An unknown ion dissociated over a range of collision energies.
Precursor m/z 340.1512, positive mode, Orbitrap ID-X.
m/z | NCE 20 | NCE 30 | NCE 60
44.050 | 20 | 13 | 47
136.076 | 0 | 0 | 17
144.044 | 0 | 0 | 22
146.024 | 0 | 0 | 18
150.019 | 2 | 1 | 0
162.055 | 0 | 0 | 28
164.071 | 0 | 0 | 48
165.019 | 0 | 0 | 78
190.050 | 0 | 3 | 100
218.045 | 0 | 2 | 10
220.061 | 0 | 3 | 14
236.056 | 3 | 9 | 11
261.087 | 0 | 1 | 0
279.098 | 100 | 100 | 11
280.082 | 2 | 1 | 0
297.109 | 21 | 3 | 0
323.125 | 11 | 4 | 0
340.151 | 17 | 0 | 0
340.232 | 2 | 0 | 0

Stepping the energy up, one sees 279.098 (C13H15N2O5+) lose its lead to 190.050 (C10H8NO3+).
Q: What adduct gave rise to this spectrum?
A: [M+H]+
Q: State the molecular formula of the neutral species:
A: C15H21N3O6
Q: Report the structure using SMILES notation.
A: O=C(NCCO)c1cc(C(=O)NCCO)cc(C(=O)NCCO)c1
Q: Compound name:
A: LM 22A4
